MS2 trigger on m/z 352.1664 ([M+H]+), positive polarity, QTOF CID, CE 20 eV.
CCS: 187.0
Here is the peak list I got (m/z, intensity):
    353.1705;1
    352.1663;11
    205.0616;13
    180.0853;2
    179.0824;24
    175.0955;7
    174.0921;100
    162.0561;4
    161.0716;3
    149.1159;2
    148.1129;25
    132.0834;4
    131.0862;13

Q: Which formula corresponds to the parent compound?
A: C20H21N3O3
Q: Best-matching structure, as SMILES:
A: CC1c2ccccc2CCN1C(=O)NCCn1c(=O)oc2ccccc21
